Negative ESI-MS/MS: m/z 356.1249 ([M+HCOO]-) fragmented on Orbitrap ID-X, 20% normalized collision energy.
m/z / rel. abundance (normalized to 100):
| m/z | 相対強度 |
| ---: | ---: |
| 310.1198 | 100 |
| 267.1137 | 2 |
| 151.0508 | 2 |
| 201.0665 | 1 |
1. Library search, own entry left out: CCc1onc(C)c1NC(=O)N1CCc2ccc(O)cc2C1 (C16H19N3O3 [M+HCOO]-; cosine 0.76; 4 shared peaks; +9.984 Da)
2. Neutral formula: C17H17N3O3
3. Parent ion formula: C18H18N3O5-
4. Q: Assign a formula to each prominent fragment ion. 310.1198 C17H16N3O3-
5. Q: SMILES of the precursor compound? Cc1cc(C(=O)N2Cc3ccccc3CC2C(N)=O)cc(=O)[nH]1
